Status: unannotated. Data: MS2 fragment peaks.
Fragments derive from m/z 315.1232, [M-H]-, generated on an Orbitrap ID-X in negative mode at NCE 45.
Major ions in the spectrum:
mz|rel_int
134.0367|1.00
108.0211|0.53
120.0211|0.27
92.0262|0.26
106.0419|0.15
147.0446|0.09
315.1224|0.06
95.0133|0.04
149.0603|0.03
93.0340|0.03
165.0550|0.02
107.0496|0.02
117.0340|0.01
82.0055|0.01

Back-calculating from [M-H]-, 315.1232 + 1.0073 yields a neutral mass of 316.1305 Da.
Candidate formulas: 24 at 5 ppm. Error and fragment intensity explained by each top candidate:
C13H21ClN4O3 +0.8 ppm, 100%
C16H22F2O2S -1.2 ppm, 100%
C18H20O5 -1.9 ppm, 100%
Candidate C18H20O5 preferred (-1.9 ppm, RDBE 9); candidates such as C13H21ClN4O3 achieve the same coverage only with more heteroatom kinds.
With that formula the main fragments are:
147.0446 C9H7O2-, loss of C9H12O3
134.0367 C8H6O2-, loss of C10H13O3
120.0211 C7H4O2-, loss of C11H15O3
106.0419 C7H6O-, loss of C11H13O4
92.0262 C6H4O-, loss of C12H15O4
Compound: Loureirin B. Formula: C18H20O5. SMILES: COc1cc(OC)c(CCC(=O)c2ccc(O)cc2)c(OC)c1.
To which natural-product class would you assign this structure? Shikimates and Phenylpropanoids; Flavonoids
